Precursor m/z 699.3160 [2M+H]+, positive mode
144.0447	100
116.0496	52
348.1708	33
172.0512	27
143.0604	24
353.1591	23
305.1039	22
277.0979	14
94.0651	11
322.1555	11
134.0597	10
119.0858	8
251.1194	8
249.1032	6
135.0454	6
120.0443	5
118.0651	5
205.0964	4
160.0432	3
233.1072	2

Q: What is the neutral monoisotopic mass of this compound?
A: 349.1539
Q: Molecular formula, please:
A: C19H19N5O2
Q: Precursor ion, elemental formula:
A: C38H39N10O4+
Q: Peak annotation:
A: 305.1039 C17H13N4O2+; 172.0512 C9H6N3O+; 144.0447 C9H6NO+; 143.0604 C9H7N2+; 116.0496 C8H6N+
Q: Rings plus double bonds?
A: 13
Q: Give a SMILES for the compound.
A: CCNC(=O)c1ccc(NC(=O)c2ccccc2-n2ccnn2)c(C)c1
Q: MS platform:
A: Bruker timsTOF Pro 2
Q: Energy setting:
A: 60 eV
Q: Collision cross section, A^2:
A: 253.9
